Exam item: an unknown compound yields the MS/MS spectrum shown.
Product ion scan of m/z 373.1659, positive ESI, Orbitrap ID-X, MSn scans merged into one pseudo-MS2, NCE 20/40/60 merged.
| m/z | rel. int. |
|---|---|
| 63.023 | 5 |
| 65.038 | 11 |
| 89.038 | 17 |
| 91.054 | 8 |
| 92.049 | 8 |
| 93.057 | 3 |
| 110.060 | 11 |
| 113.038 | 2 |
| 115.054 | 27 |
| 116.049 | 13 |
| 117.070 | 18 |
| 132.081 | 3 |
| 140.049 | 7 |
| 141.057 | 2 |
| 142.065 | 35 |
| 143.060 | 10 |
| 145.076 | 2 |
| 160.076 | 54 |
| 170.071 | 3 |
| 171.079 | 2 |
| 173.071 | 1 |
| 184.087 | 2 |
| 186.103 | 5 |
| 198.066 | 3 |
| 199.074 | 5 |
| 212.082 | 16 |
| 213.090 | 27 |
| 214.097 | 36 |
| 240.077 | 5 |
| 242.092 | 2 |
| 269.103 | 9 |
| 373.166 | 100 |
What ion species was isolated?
[M+H]+
Monoisotopic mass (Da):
372.1586
Which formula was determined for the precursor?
C22H21N4O2+
Label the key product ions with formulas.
214.097 C12H12N3O+; 213.090 C12H11N3O+; 160.076 C10H10NO+; 142.065 C10H8N+; 115.054 C9H7+
The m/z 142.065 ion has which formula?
C10H8N+
Anyone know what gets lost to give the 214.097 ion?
C10H9NO
Key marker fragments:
91.054 = benzyl/tropylium
Proposed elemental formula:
C22H20N4O2
What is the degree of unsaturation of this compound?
15
What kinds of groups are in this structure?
amide, benzene ring, pyridine, pyrimidine
SMILES:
c1ccc2c(c1)CCN(C(=O)c1cc3c(=O)n4cc(C)ccc4nc3n1C)C2
